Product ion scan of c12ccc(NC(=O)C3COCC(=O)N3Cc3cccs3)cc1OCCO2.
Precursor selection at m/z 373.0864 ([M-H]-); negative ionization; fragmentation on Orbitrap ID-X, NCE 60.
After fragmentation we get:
up to 5%: 41.9982 [CNO-], 66.0346 [C4H4N-], 68.9977 [C3HO2-], 94.0292 [C5H4NO-] | 5 to 30%: 121.0162 [C6H3NO2-], 122.0241 [C6H4NO2-], 138.0375 [C7H8NS-] | over 30%: 82.9955 [C4H3S-], 149.0110 [C7H3NO3-]
